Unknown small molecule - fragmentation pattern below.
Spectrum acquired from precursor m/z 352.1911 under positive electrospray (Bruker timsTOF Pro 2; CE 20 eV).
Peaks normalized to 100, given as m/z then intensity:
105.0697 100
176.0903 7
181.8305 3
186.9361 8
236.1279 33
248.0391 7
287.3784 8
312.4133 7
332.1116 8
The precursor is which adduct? [M+H]+
Deduce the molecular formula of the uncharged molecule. C22H25NO3
Annotation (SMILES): Cc1ccc(CN(C(=O)C2COCCO2)C2CCc3ccccc32)cc1
Give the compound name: N-(2,3-dihydro-1H-inden-1-yl)-N-[(4-methylphenyl)methyl]-1,4-dioxane-2-carboxamide
